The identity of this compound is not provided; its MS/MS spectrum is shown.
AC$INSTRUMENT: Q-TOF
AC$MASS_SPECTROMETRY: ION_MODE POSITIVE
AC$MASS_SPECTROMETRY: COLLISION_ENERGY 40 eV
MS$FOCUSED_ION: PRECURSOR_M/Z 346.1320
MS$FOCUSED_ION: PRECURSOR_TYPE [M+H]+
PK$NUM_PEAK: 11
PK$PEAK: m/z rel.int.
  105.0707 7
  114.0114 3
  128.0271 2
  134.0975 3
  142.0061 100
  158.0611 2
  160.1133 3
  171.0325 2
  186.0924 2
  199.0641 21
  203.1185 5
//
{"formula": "C18H20ClN3O2", "smiles": "c1cccc(CC2C(=O)NCCCN2C(=O)c2cc(Cl)cn2C)c1"}
